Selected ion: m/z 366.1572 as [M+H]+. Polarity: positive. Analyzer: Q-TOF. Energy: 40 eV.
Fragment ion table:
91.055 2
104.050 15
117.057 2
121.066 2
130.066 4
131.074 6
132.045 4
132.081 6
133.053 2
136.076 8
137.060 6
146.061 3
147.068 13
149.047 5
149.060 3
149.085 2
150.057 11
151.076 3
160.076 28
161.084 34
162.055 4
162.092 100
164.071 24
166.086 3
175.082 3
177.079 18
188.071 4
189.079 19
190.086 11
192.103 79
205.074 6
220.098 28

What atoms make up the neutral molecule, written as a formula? C19H19N5O3. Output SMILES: COc1ccc2c(c1)N(C(=O)C(C)n1nnc(-c3ccccc3)n1)CCO2.
